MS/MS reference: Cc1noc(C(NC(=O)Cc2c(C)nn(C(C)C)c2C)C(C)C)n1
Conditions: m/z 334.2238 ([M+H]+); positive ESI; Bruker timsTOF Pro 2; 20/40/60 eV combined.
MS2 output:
mz_values: [68.050, 72.081, 109.076, 137.071, 151.123, 179.118, 292.177, 334.224]
intensity_values: [4, 3, 100, 14, 29, 4, 7, 65]
ann: ["C4H6N+", "C4H10N+", "C6H9N2+", "C7H9N2O+", "C9H15N2+", "C10H15N2O+", "C14H22N5O2+", "C17H28N5O2+"]
